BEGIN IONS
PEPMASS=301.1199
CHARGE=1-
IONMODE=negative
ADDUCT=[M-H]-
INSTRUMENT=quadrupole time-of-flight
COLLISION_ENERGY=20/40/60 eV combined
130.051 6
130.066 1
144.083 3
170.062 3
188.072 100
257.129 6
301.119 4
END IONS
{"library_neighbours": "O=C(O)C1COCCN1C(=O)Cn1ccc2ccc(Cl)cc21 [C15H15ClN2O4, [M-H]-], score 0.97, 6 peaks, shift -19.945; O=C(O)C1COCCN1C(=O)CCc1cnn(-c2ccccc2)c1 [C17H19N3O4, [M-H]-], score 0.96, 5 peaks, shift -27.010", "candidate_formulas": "C16H18N2O4 (+1.7 ppm), C14H20F2N2OS (+2.4 ppm), C8H22N4O6S (+3.9 ppm), C11H24FO6P (-7.5 ppm), C9H23N2O7P (+9.6 ppm); 41 CHNOPSFCl formulas within 10 ppm", "formula": "C16H18N2O4", "smiles": "Cc1cn(CC(=O)N2CCOCC2C(=O)O)c2ccccc12", "name": "4-[2-(3-methyl-1H-indol-1-yl)acetyl]morpholine-3-carboxylic acid"}
